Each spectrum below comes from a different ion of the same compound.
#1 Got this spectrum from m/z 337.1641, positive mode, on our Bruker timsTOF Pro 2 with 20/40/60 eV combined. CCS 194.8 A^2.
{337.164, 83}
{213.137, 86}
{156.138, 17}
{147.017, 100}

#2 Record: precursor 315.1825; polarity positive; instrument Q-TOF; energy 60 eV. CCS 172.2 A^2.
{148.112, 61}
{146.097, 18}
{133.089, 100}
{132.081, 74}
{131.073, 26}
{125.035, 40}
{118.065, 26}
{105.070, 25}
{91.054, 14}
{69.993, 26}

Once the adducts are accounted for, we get 314.1749 from 337.1641 as [M+Na]+; 314.1752 from 315.1825 as [M+H]+.
1. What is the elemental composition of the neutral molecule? C17H22N4O2
2. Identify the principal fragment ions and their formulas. from the [M+H]+ precursor, 148.112 C10H14N+; 133.089 C9H11N+; 132.081 C9H10N+; 131.073 C9H9N+; 125.035 C5H5N2O2+
3. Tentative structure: N1(C(=O)Nc2cc(C)on2)CCN(c2cccc(C)c2C)CC1
